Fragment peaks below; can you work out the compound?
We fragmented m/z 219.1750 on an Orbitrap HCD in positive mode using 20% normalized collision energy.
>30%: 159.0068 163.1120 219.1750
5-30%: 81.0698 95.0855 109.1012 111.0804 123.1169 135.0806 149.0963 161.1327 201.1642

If [M+H]+ is correct, the neutral compound is 219.1750 - 1.0073 = 218.1677 Da.
A 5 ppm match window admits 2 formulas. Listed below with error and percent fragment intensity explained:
C12H23FO2 -2.2 ppm, 0%
C15H22O +3.0 ppm, 84%
Top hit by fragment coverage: C15H22O [+3.0 ppm, RDBE 5]
Fragment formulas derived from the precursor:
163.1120 C11H15O+, loss of C4H8
149.0963 C10H13O+, loss of C5H10
123.1169 C9H15+, loss of C6H8O
111.0804 C7H11O+, loss of C8H12
109.1012 C8H13+, loss of C7H10O
95.0855 C7H11+, loss of C8H12O
81.0698 C6H9+, loss of C9H14O
Give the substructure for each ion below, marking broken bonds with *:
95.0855 *CCC(C*)C(=C)C
Structural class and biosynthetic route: Terpenoids / Sesquiterpenoids / Eremophilane sesquiterpenoids
Documented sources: Cyperus rotundus, Citrus maxima and others
Compound: Nootkatone. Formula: C15H22O. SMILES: C=C(C)C1CCC2=CC(=O)CC(C)C2(C)C1.
Record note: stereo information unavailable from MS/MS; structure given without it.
